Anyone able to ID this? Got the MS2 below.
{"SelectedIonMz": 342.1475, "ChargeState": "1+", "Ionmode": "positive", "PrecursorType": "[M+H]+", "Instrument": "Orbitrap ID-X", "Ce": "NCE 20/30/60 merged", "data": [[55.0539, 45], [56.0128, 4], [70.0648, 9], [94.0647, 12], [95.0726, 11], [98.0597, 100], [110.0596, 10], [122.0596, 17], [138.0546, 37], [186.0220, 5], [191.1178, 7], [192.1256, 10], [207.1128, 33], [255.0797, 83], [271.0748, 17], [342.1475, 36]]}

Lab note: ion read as [M+H]+, so M = 342.1475 - 1.0073 = 341.1402 Da.
Against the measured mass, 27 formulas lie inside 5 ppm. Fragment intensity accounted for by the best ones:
C10H24ClN7O2S +0.4 ppm, 87%
C9H24N7O3PS +1.0 ppm, 100%
C15H23N3O4S -2.1 ppm, 100%
C13H17F2N7O2 -2.8 ppm, 100%
C15H21ClFN5O -4.8 ppm, 96%
Fragments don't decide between C15H23N3O4S and C13H17F2N7O2 here. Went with C15H23N3O4S (-2.1 ppm, RDBE 6).
Which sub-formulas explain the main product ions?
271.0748 C11H15N2O4S+, loss of pyrrolidine (C4H9N)
255.0797 C11H15N2O3S+, loss of morpholine (C4H9NO)
122.0596 C7H8NO+, loss of C8H16N2O3S
98.0597 C5H8NO+, loss of C10H16N2O3S
55.0539 C4H7+, loss of C11H17N3O4S
Annotated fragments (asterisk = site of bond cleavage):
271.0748 *C(=O)c1cc(S(=O)(=O)N2CCOCC2)c(C)n1C
255.0797 *S(=O)(=O)c1cc(C(=O)N2CCCC2)n(C)c1C
122.0596 *C(=O)c1cc(*)c(C)n1C
98.0597 *C(=O)N1CCCC1
Here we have 4-{[1,2-DIMETHYL-5-(PYRROLIDINE-1-CARBONYL)-1H-PYRROL-3-YL]SULFONYL}MORPHOLINE, C15H23N3O4S, whose SMILES is Cc1c(S(=O)(=O)N2CCOCC2)cc(C(=O)N2CCCC2)n1C.
